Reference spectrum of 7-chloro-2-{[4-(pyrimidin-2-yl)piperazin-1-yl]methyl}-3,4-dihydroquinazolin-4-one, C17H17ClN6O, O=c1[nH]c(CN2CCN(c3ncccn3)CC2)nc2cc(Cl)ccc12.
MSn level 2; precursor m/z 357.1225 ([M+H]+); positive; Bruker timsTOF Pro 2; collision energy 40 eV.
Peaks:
MAJOR (over 30%): 122.0717 [C6H8N3+] / 148.0875 [C8H10N3+] / 177.1142 [C9H13N4+]
MODERATE (5 to 30%): 82.0652 [C5H8N+] / 96.0560 [C4H6N3+] / 120.0558 [C6H6N3+] / 146.0718 [C8H8N3+] / 162.0905
MINOR (up to 5%): 134.0717 [C7H8N3+]
CCS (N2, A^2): 186.2
